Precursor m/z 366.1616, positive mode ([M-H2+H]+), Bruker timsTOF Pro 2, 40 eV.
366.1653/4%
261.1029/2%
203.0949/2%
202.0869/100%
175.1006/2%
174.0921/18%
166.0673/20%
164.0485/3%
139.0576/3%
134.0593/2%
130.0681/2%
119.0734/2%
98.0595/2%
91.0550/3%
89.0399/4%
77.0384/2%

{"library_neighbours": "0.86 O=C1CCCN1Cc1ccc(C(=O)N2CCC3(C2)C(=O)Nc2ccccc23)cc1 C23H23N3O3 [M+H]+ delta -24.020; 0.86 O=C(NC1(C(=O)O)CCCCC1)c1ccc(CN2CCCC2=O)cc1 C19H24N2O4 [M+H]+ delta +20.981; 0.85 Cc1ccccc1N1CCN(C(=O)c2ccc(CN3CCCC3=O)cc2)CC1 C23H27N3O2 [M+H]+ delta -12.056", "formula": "C21H22FN3O2", "precursor_ion": "C21H21FN3O2+", "fragments": "202.0869 C12H12NO2+, 166.0673 C9H9FNO+", "groups": "amide; lactam; secondary amine; benzene ring; aryl fluoride", "smiles": "O=C(Nc1ccc2c(c1F)CCNC2)c1ccc(CN2CCCC2=O)cc1"}
